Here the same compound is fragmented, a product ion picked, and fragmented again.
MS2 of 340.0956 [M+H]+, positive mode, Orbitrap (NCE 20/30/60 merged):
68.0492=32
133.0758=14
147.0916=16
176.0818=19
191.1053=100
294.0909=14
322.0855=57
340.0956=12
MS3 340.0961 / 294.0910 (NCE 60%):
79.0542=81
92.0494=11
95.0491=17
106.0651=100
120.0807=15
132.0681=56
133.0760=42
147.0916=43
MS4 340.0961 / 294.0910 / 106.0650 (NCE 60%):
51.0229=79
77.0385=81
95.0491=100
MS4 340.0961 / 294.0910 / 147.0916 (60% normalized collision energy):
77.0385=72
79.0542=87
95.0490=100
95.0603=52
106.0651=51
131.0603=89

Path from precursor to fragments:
C14H18N3O5S+, minus CH2O2 gives C13H16N3O3S+, minus C6H8N2O3S gives C7H8N+
C14H18N3O5S+, minus CH2O2 gives C13H16N3O3S+, minus C4H5NO3S gives C9H11N2+
formula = C14H17N3O5S
smiles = Cn1cc(C(=O)O)c(C2CCCN(S(=O)(=O)c3ccoc3)C2)n1
